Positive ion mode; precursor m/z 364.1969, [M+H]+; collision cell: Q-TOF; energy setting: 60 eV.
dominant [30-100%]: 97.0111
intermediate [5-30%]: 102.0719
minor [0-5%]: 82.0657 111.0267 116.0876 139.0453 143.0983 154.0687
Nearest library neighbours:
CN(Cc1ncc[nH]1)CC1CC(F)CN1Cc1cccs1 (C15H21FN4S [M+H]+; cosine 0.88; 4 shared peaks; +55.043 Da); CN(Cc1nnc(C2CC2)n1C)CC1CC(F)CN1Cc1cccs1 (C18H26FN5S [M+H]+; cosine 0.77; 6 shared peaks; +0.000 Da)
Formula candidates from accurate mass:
C18H26FN5S (+0.9 ppm), C17H33NO3S2 (-1.5 ppm), C17H30FNO4S (+4.6 ppm), C15H30N3O5P (-7.4 ppm); 36 CHNOPSFCl formulas within 10 ppm
What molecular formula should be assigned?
C18H26FN5S
Q: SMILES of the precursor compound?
Cc1nnc(CN(C)CC2CC(F)CN2Cc2cccs2)n1C1CC1
